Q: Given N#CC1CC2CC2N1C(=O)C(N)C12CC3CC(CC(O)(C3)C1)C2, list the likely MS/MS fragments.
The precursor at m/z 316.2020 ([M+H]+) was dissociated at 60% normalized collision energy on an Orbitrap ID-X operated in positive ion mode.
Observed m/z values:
180.1383 100
163.1116 18
135.1166 9
119.0852 9
145.1010 8
105.0696 7
162.1274 6
93.0694 5
95.0488 3
121.0645 2
79.0538 2
